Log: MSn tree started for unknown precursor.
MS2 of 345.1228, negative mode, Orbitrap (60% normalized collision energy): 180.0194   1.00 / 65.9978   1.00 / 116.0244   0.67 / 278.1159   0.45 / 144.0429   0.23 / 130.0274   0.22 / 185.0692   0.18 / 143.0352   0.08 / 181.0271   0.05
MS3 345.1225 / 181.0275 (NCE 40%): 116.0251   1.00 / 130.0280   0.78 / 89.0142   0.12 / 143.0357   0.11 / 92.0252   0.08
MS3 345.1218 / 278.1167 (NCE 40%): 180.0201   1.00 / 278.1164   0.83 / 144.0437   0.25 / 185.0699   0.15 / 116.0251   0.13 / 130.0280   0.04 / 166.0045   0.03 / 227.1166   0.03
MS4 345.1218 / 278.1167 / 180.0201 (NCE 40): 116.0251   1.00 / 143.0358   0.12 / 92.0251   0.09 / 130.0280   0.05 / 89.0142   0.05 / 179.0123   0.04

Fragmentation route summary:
C16H18ClN6O-, minus C3HNO gives C13H17ClN5-, minus C6H12N gives C7H5ClN4-
Identify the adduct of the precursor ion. [M-H]-. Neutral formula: C16H19ClN6O. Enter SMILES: CC1CCN(C(=O)CC#N)CC1N(C)c1nc(Cl)nc2[nH]ccc12.
